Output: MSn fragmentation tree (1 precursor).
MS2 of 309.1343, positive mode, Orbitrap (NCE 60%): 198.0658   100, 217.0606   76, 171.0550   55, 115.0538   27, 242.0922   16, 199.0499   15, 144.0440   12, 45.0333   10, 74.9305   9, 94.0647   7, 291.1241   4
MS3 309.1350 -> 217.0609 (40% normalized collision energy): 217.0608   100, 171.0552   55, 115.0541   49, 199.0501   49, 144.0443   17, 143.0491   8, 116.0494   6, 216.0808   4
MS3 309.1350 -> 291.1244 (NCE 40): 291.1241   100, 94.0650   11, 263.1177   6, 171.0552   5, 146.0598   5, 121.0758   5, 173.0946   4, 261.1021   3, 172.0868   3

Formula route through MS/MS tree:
C17H17N4O2+ -(H2O)-> C17H15N4O+
Q: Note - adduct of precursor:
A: [M+H]+
Q: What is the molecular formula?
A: C17H16N4O2
Q: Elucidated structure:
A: O=C(NCCn1cccc1)c1[nH]nc2c1COc1ccccc1-2
